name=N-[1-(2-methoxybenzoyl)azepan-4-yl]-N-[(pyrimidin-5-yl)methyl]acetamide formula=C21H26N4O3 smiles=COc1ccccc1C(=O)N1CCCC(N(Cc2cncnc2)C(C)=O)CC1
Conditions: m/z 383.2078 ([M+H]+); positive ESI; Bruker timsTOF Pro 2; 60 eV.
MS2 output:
77.039:44 79.054:5 92.026:14 105.034:4 120.021:3 135.045:100
